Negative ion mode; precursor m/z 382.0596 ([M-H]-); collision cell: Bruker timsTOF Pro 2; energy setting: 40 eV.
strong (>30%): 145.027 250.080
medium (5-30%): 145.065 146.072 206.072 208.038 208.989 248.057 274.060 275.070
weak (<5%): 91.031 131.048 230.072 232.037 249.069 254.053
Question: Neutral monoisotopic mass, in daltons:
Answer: 383.0664
Question: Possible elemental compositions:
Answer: C11H24Cl2FN3O2S2 (-0.6 ppm), C15H12F3N5O2S (+1.3 ppm), C19H20Cl2FNS (-2.3 ppm), C20H15ClFN3S (+2.5 ppm), C15H10ClN9O2 (+5.9 ppm); 166 CHNOPSFCl formulas within 10 ppm
Question: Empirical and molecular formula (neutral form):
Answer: C15H12F3N5O2S
Question: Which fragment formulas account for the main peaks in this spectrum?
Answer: 208.989 C7H4F3O2S-, 145.027 C7H4F3-
Question: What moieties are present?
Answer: aniline nitrogen, sulfonamide, benzene ring, trifluoromethyl
Question: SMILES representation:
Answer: Cc1nnnn1-c1cccc(NS(=O)(=O)c2ccccc2C(F)(F)F)c1
